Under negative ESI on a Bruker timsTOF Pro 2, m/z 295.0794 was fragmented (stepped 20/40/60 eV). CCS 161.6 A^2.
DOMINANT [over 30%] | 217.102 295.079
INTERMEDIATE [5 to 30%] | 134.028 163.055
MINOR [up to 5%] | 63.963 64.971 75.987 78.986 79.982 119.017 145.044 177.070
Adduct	[M-H]-
Formula	C10H20N2O4S2
Groups	sulfonamide; piperidine
Smiles	O=S(=O)(NC1CCCN(S(C)(=O)=O)C1)C1(C)CC1
